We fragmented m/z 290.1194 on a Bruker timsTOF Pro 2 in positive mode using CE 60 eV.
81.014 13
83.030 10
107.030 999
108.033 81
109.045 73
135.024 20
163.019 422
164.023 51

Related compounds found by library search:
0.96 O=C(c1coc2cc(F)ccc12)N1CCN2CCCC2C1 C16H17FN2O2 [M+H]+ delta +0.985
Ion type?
[M+H-H2O]+
Q: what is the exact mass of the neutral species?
307.1220
Molecular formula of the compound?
C16H18FNO4
Identify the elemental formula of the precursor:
C16H17FNO3+
Any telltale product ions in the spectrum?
109.045 = fluorobenzyl
Rings/DBs:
8
In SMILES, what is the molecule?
CCC(CC)(CNC(=O)c1cc2cccc(F)c2o1)C(=O)O
